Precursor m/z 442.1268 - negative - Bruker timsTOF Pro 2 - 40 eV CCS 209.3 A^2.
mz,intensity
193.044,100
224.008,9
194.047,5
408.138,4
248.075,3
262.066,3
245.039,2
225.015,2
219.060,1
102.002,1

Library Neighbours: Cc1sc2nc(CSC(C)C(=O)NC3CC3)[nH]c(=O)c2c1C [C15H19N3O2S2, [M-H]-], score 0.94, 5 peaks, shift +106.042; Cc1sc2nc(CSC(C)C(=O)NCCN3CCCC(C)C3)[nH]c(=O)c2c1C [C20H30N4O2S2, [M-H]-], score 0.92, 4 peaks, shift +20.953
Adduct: [M-H]-
Neutral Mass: 443.1337
Candidate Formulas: C22H25N3O3S2 (+0.8 ppm), C20H30NO4PS2 (-3.0 ppm), C14H19ClF5N9 (-7.1 ppm); 233 CHNOPSFCl formulas within 10 ppm
Formula: C22H25N3O3S2
Fragments: 248.075 C13H14NO2S-, 193.044 C9H9N2OS-
Groups: amide; alcohol; thioether; benzene ring; thiophene; pyrimidine
Smiles: Cc1sc2nc(CSC(C)C(=O)NC3(CO)Cc4ccccc4C3)[nH]c(=O)c2c1C
